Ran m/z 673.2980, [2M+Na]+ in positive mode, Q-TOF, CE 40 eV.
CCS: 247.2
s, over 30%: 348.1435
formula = C17H19N5O2
precursor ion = C34H38N10NaO4+
fragments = 348.1435 C17H19N5NaO2+
